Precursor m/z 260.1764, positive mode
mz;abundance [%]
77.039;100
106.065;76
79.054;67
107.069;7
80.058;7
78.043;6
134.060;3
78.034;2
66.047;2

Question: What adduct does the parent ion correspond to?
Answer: [M+H]+
Question: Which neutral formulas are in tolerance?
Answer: C12H22FN3O2 (-1.9 ppm), C15H21N3O (+2.6 ppm), C13H26NO2P (-3.8 ppm), C14H26ClNO (-4.5 ppm), C10H21F4N3 (+7.6 ppm); 6 CHNOPSFCl formulas within 10 ppm
Question: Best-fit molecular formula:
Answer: C15H21N3O
Question: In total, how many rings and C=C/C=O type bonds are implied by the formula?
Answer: 7
Question: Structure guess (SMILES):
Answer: Cc1ccc(C(=O)N(C2CC2)C2CCNC2)c(C)n1
Question: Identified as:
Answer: N-cyclopropyl-2,6-dimethyl-N-(pyrrolidin-3-yl)pyridine-3-carboxamide
Question: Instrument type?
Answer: Bruker timsTOF Pro 2
Question: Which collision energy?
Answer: 60 eV
Question: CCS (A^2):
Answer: 163.7
